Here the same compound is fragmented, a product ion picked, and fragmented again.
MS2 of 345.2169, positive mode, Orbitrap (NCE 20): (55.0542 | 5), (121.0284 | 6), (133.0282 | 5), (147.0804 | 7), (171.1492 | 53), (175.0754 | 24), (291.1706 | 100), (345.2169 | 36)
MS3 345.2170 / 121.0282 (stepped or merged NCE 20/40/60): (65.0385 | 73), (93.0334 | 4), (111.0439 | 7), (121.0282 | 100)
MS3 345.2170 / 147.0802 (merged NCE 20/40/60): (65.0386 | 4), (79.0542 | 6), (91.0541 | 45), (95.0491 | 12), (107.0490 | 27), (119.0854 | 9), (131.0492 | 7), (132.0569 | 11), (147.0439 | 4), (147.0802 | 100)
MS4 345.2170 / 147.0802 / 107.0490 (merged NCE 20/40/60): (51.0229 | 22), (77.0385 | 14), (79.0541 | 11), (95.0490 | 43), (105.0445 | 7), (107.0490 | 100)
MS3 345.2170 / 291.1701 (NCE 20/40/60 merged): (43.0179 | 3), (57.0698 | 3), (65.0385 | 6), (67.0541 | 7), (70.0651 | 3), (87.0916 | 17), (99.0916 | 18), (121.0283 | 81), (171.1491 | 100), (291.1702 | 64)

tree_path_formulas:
C20H29N2O3+, minus C13H24N2O gives C7H5O2+
C20H29N2O3+, minus C10H18N2O2 gives C10H11O+, minus C3H4 gives C7H7O+
C20H29N2O3+, minus C4H6 gives C16H23N2O3+
{"adduct": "[M+H]+", "formula": "C20H28N2O3", "smiles": "O=C(c1ccccc1OCC1CC1)N1CCN(C2CCOCC2)CC1", "name": "1-[2-(cyclopropylmethoxy)benzoyl]-4-(oxan-4-yl)piperazine"}
